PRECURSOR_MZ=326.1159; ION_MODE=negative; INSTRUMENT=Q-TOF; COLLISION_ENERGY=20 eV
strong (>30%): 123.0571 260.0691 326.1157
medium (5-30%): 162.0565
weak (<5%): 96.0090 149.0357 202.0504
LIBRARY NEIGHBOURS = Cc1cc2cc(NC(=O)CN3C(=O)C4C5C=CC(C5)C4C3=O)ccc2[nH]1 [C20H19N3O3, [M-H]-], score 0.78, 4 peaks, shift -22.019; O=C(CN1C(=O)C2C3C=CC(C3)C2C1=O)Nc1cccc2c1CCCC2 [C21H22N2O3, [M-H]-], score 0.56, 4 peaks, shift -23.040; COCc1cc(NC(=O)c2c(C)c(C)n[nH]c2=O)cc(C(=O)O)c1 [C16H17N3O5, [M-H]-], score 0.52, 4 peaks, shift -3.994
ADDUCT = [M-H]-
FORMULA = C17H17N3O4
FRAGMENTS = 260.0691 C12H10N3O4-, 202.0504 C11H8NO3-, 162.0565 C9H8NO2-, 123.0571 C6H7N2O-, 96.0090 C4H2NO2-
SMILES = Cc1ccc(O)c(NC(=O)CN2C(=O)C3C4C=CC(C4)C3C2=O)n1
